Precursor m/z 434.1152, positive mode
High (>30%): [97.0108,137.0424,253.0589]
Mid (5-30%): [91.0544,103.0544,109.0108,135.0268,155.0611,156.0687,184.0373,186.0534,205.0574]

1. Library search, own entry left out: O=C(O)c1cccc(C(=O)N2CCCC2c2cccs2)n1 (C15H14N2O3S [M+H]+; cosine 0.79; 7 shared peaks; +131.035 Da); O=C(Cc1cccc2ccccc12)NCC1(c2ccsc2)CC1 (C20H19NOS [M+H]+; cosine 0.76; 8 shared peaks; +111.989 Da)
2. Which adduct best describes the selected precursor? [M+H]+
3. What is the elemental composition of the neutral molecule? C21H18F3N3O2S
4. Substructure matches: amide, benzene ring, pyrrolidine, thiophene, trifluoromethyl
5. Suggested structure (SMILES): Cc1cc(=O)c(C(=O)N2CCCC2c2cccs2)nn1-c1ccccc1C(F)(F)F
6. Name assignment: 6-methyl-3-[2-(thiophen-2-yl)pyrrolidine-1-carbonyl]-1-[2-(trifluoromethyl)phenyl]-1,4-dihydropyridazin-4-one
7. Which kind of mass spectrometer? Bruker timsTOF Pro 2
8. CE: 60 eV
9. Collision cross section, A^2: 184.9
